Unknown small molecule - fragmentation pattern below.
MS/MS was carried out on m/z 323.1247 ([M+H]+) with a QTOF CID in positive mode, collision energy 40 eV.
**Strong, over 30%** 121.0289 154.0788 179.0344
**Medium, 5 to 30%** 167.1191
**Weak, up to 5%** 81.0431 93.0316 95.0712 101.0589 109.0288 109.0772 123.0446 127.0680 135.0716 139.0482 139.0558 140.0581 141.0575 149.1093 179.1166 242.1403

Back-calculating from [M+H]+, 323.1247 - 1.0073 yields a neutral mass of 322.1174 Da.
The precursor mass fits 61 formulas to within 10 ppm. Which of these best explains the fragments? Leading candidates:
C16H14N6O2 -1.2 ppm, 96%
C8H16ClFN10O -2.1 ppm, 98%
C15H18N2O6 +2.9 ppm, 96%
C13H15FN6O3 -4.8 ppm, 98%
C9H19N6O5P +6.1 ppm, 98%
Although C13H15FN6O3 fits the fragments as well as C15H18N2O6 does, the formula is C15H18N2O6 (+2.9 ppm, RDBE 8).
Major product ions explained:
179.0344 C9H7O4+, loss of C6H12N2O2
121.0289 C7H5O2+, loss of C8H14N2O4
Candidate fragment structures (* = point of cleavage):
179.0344 *C(=O)c1ccc(OCC(=O)O)cc1
121.0289 *Oc1ccc(C(*)=O)cc1
So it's O1CCN(C(=O)c2ccc(OCC(=O)O)cc2)CC1C(=O)NC, which fits C15H18N2O6.
